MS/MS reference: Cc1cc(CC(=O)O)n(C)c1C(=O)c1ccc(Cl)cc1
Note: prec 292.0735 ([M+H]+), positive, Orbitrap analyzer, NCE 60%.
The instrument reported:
0-5%	93.033	108.081 [C7H10N+]	111.000 [C6H4Cl+]	111.044
30-100%	129.010	138.995 [C7H4ClO+]	139.006
